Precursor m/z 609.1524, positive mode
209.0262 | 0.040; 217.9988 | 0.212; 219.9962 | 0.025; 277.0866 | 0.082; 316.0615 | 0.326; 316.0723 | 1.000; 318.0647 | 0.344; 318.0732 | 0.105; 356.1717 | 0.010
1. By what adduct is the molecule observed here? [2M+Na]+
2. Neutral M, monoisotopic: 293.0819
3. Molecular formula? C15H16ClNO3
4. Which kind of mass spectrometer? Bruker timsTOF Pro 2
5. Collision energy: 60 eV
6. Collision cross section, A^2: 237.2
